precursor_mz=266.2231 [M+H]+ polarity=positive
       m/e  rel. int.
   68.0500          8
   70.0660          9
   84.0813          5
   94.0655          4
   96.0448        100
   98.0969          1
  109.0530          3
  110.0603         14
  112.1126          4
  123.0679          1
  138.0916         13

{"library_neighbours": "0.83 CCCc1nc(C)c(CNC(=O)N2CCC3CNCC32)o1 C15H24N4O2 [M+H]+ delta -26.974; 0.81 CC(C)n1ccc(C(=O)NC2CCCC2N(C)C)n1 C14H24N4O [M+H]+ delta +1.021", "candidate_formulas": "C15H27N3O (+1.5 ppm), C12H28FN3O2 (-2.8 ppm), C8H24FN9 (+7.4 ppm)", "formula": "C15H27N3O", "smiles": "CCCc1nc(C)c(CN2CCCCC2CCN)o1", "instrument": "Bruker timsTOF Pro 2", "collision_energy": "60 eV", "ccs": "166.0"}
